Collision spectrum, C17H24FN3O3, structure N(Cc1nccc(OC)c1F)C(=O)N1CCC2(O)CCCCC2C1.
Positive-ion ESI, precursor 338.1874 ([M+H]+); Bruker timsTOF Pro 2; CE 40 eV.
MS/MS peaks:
140.051;1.00(C7H7FNO+)  183.057;0.72(C8H8FN2O2+)  138.128;0.32(C9H16N+)  109.102;0.05(C8H13+)  182.119;0.03  158.062;0.03  156.139;0.03(C9H18NO+)  121.102;0.02(C9H13+)
Ion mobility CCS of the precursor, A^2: 180.2
